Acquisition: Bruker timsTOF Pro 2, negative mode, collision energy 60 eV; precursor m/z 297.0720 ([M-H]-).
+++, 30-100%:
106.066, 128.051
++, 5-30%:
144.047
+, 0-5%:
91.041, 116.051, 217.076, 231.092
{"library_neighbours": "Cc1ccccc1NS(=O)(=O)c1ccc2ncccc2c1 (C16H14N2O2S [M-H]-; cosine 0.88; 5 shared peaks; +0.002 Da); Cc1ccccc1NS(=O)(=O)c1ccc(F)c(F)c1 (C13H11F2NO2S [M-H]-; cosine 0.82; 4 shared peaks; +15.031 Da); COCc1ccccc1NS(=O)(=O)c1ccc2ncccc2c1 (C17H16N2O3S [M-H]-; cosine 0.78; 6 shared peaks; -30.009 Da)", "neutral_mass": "298.0776", "candidate_formulas": "C18H12F2O2 (-4.2 ppm), C16H14N2O2S (+5.6 ppm), C13H15F5S (-7.3 ppm), C6H15F4N4O3P (-8.4 ppm); 52 CHNOPSFCl formulas within 10 ppm", "formula": "C16H14N2O2S", "fragments": "128.051 C9H6N-; 106.066 C7H8N-", "smiles": "Cc1ccccc1NS(=O)(=O)c1cccc2ncccc12"}
